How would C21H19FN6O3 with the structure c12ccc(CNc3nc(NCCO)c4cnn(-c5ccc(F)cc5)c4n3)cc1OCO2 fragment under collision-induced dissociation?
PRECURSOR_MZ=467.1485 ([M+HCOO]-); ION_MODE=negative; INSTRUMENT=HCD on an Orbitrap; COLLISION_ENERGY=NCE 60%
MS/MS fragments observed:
m_z <- c(65.0137, 135.0352, 145.0399, 146.0235, 159.0349, 175.0497, 201.0567, 215.0728)
int <- c(15, 45, 5, 5, 22, 100, 6, 4)
